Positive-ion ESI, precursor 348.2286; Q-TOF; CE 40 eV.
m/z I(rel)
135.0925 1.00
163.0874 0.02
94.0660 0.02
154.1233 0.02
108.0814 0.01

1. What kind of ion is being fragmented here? [M+H]+
2. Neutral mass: 347.2209
3. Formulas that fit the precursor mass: C19H29N3O3 (+1.2 ppm), C16H30FN3O4 (-2.0 ppm), C17H34NO4P (-3.5 ppm), C15H25N9O (+9.0 ppm), C16H30F5NO (-9.9 ppm); 19 CHNOPSFCl formulas within 10 ppm
4. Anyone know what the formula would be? C19H29N3O3
5. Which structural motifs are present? ester, amide, methoxy, pyrazole
6. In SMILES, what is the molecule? COC(=O)CC1(CNC(=O)C2CCCc3nn(C)cc32)CCCCC1
